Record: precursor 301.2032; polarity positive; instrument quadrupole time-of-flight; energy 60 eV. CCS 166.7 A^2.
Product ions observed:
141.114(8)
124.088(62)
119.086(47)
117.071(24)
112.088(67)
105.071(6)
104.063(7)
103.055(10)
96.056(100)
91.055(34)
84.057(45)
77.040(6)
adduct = [M+H]+
formula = C17H24N4O
smiles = CCn1cnnc1CCNC(=O)CC(C)c1ccccc1C
name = N-[2-(4-ethyl-4H-1,2,4-triazol-3-yl)ethyl]-3-(2-methylphenyl)butanamide
